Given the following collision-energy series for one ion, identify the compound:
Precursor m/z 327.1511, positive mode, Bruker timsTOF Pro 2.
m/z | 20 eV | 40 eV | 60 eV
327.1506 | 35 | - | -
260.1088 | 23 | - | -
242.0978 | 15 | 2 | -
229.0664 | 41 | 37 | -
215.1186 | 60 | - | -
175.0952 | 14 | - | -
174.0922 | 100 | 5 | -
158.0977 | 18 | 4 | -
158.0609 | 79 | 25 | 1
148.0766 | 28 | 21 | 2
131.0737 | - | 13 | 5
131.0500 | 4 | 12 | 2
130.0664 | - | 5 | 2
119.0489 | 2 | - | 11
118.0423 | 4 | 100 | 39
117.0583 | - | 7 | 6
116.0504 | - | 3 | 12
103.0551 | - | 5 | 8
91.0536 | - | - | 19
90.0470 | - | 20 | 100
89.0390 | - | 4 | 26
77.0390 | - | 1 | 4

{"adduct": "[M+H]+", "formula": "C19H19FN2O2", "smiles": "CC(CC#N)N(C)C(=O)c1cccc(COc2cccc(F)c2)c1", "name": "N-(1-cyanopropan-2-yl)-3-[(3-fluorophenoxy)methyl]-N-methylbenzamide"}
